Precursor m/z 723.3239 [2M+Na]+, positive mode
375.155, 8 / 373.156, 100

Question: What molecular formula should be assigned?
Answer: C18H26N2O3S
Question: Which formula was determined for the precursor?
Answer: C36H52N4NaO6S2+
Question: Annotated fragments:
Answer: 373.156 C18H26N2NaO3S+
Question: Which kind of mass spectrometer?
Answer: Bruker timsTOF Pro 2
Question: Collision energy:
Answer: 40 eV
Question: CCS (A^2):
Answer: 263.2
